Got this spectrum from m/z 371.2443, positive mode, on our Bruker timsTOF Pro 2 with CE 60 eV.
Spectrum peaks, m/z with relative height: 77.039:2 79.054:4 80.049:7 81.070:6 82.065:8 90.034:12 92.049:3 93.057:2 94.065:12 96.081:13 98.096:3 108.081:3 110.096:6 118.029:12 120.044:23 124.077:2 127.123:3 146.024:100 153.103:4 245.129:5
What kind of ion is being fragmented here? [M+H]+. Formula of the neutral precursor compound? C21H30N4O2. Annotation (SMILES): CC1CCCCN1C(=O)c1ccc(NC(=O)N2CC3CCNCC3C2)cc1.
